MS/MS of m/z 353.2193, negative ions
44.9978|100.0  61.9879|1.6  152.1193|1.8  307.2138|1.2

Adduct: [M+HCOO]-
Formula: C16H28N4O2
Rdbe: 5
Smiles: CCCCn1ncc(NC(=O)NCC2CCOC(C)C2)c1C
Instrument: Orbitrap ID-X, MSn scans merged into one pseudo-MS2
Collision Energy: NCE 15/20/40/60 merged
